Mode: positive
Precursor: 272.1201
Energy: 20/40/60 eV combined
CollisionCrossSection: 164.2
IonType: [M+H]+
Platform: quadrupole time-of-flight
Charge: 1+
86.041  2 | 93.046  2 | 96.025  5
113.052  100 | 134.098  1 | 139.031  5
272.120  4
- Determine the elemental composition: C15H14FN3O
- Structure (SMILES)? O=C(Nc1ccncc1F)NC1CC1c1ccccc1
